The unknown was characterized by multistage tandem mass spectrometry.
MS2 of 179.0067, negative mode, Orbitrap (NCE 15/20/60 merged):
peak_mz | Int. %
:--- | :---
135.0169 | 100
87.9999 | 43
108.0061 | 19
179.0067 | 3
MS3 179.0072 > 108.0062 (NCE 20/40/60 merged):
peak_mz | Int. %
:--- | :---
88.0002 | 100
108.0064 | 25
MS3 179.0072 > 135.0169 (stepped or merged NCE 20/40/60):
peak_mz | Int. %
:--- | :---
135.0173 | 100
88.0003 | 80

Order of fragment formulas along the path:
C5H2F3N2O2- -(CO2)-> C4H2F3N2-
Q: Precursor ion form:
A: [M-H]-
Q: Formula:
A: C5H3F3N2O2
Q: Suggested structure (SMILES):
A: O=C(O)c1[nH]ncc1C(F)(F)F
